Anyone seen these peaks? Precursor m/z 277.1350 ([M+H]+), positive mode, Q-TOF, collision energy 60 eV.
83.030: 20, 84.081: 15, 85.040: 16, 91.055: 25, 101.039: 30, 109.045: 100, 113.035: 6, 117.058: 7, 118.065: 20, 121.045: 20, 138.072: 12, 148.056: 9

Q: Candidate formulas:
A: C7H19ClF2N6O (+0.1 ppm), C15H17FN2O2 (+1.1 ppm), C10H17F5N2O (+5.9 ppm), C8H14F2N8O (+6.7 ppm), C9H19F3N2O4 (-7.1 ppm); 18 CHNOPSFCl formulas within 10 ppm
Q: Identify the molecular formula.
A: C15H17FN2O2
Q: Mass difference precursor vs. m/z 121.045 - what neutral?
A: C7H12N2O2
Q: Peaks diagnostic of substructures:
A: 109.045 = fluorobenzyl; 91.055 = benzyl/tropylium
Q: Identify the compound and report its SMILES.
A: O=C1NC(Cc2cccc(F)c2)C(=O)NC1CCC=C
